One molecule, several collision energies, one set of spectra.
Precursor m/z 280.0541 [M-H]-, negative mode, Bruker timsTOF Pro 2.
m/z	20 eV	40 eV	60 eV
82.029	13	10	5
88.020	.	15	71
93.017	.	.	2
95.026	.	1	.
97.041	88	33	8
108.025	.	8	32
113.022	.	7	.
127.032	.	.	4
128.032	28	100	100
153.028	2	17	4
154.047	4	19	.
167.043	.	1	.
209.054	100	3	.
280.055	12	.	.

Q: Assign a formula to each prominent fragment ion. 153.028 C7H3F2N2-; 128.032 C6H4F2N-; 108.025 C6H3FN-; 97.041 C4H5N2O-; 88.020 C6H2N-; 82.029 C4H4NO-
Which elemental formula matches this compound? C12H9F2N3O3
SMILES: Cc1cc(NC(=O)C(=O)Nc2ccc(F)c(F)c2)no1
